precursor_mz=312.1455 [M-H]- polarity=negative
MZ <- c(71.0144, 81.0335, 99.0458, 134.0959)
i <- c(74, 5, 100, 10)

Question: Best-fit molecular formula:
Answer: C15H23NO6
Question: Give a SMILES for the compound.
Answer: O=C(OC1CCOC1)N1CCCC(O)(C2(C(=O)O)CCC2)C1
Question: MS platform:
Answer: Bruker timsTOF Pro 2
Question: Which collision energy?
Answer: 60 eV
Question: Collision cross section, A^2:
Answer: 171.8
